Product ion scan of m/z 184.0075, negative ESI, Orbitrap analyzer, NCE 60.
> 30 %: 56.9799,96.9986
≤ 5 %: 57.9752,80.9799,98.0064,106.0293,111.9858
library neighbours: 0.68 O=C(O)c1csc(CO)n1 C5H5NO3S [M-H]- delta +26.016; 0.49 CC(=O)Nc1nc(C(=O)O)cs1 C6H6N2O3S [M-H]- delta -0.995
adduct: [M-H]-
neutral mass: 185.0147
candidate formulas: C7H7NO3S (+0.6 ppm), C5HF2N5O (-0.8 ppm), C5H9F2NS2 (+1.8 ppm), C7H5ClFN3 (-4.5 ppm)
formula: C7H7NO3S
fragments: 98.0064 C4H4NS-, 96.9986 C4H3NS-
smiles: CC(=O)Nc1ccc(C(=O)O)s1
